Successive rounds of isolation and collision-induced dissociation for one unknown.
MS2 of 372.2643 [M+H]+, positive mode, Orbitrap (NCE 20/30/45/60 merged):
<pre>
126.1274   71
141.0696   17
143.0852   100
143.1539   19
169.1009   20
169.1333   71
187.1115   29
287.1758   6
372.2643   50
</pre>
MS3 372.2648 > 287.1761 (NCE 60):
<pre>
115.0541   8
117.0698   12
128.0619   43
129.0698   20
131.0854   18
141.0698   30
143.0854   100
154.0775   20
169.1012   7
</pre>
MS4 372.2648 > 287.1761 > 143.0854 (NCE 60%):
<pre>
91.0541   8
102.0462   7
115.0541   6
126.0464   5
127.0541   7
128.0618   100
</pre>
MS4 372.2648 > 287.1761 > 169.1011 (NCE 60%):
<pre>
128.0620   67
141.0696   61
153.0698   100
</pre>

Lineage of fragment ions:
C22H34N3O2+ -(C5H11N)-> C17H23N2O2+ -(C6H12N2O2)-> C11H11+
C22H34N3O2+ -(C5H11N)-> C17H23N2O2+ -(C4H10N2O2)-> C13H13+
1. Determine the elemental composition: C22H33N3O2
2. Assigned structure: CC(CN1CCCCC1)NC(=O)NC1c2ccccc2CC12CCOCC2
